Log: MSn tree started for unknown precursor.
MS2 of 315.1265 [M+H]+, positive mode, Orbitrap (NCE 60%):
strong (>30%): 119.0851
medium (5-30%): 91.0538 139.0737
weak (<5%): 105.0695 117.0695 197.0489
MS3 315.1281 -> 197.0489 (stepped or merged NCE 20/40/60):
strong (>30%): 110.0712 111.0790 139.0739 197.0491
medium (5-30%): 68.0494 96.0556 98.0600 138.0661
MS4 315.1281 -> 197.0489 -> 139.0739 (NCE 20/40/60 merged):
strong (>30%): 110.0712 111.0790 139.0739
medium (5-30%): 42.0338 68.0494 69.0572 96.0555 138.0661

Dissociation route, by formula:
C16H19N4OS+ -(C9H10)-> C7H9N4OS+
Question: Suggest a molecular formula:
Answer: C16H18N4OS
Question: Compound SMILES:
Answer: Cc1ccc(C)c(CSc2n[nH]c3nc(=O)c(C)c(C)n23)c1
